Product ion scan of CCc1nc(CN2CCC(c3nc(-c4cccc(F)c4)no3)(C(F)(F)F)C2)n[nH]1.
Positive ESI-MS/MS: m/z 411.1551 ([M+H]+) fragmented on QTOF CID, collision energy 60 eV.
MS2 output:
high (>30%): 149.052 | mid (5-30%): 146.042,137.021,118.047 [C5H6F2N+],110.072 [C5H8N3+],109.026 [C4H4F3+],95.029 [C6H4F+],89.020 [C4H3F2+] | low (<5%): 166.048,163.031 [C8H4FN2O+],138.053 [C5H7F3N+],130.047 [C6H6F2N+],122.040,117.015,98.072 [C4H8N3+],98.040,80.049
